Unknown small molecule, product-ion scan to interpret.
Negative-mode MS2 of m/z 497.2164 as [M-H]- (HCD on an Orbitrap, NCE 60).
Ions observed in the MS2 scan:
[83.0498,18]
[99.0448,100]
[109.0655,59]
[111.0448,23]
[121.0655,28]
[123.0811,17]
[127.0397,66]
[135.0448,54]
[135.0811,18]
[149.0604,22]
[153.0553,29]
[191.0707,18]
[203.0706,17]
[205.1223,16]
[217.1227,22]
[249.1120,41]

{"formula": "C28H34O8", "groups": "lactone; ketone; alcohol", "smiles": "CC=CC=CC(O)=C1C(=O)C2(C)C(=O)C(C)(O)C1C(C1(C)OC(=O)C(C)=C1O)C2C(=O)CCC=CC", "name": "Dihydrotrichotetronine", "reported_from": "Trichoderma citrinoviride"}
